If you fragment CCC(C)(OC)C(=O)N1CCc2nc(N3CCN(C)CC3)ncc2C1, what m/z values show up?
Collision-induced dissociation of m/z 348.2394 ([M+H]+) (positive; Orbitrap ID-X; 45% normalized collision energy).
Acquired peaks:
- S over 30%: 148.0868 160.0868 175.0979 177.1135 187.0978 231.1605 259.1552 291.1816
- M 5 to 30%: 55.0542 58.0651 83.0490 84.0807 87.0803 162.1025 178.0976 202.1212 203.0928 205.1448 214.1340 217.1449
